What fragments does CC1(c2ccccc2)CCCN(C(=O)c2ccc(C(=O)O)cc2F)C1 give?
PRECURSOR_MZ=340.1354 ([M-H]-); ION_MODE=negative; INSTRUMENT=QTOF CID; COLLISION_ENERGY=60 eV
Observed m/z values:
75.024 -> 17
91.018 -> 5
116.051 -> 10
130.030 -> 32
130.066 -> 12
131.036 -> 17
132.045 -> 15
142.067 -> 7
144.045 -> 48
156.045 -> 5
157.054 -> 16
158.062 -> 19
168.081 -> 5
170.061 -> 5
183.011 -> 6
198.093 -> 100
226.124 -> 30
258.093 -> 9
260.108 -> 32
276.140 -> 30
